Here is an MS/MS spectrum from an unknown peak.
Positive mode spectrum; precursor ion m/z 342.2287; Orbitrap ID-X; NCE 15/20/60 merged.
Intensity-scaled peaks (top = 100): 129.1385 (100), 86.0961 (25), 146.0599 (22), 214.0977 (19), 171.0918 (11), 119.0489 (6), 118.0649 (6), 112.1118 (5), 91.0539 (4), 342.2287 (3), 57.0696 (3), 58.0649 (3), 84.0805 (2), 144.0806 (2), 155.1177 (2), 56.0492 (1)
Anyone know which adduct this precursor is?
[M+H]+
Enter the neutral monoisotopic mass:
341.2216
The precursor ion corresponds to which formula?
C19H28N5O+
Propose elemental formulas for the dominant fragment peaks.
214.0977 C12H12N3O+; 171.0918 C11H11N2+; 146.0599 C9H8NO+; 129.1385 C7H17N2+; 119.0489 C8H7O+; 118.0649 C8H8N+; 112.1118 C7H14N+; 86.0961 C5H12N+
Any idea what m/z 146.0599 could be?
C9H8NO+
Neutral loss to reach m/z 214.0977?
C7H16N2
Identify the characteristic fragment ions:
91.0539 = benzyl/tropylium, 57.0696 = butyl cation
Candidate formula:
C19H27N5O
Q: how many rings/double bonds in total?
9
Present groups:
secondary amine, urea, benzene ring, pyrazole
What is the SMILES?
CC1(C)CN(C(=O)NCc2ccccc2Cn2cccn2)CCCN1
